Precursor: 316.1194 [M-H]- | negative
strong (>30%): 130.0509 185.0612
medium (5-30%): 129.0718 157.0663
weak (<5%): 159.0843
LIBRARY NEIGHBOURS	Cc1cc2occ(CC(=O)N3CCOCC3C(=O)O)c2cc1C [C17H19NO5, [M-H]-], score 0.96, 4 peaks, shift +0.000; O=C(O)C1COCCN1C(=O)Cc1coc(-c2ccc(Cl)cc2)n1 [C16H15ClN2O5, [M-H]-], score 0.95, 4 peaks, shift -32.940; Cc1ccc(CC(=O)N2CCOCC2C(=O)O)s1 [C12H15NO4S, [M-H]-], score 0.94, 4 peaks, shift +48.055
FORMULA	C17H19NO5
FRAGMENTS	185.0612 C12H9O2-, 157.0663 C11H9O-, 130.0509 C5H8NO3-, 129.0718 C10H9-
RDBE	9
SMILES	Cc1c(C)ccc2c(CC(=O)N3CCOCC3C(=O)O)coc12
INSTRUMENT	Bruker timsTOF Pro 2
COLLISION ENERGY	40 eV
CCS	182.0
